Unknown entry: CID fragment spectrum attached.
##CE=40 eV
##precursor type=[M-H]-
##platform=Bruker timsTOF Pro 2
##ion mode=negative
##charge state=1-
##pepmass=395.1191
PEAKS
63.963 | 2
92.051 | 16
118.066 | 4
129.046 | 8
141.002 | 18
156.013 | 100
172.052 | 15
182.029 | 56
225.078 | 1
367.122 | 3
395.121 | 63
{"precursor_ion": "C20H19N4O3S-", "formula": "C20H20N4O3S", "rdbe": "13", "smiles": "O=C(c1ccc2nccnc2c1)N1CCC(NS(=O)(=O)c2ccccc2)CC1"}
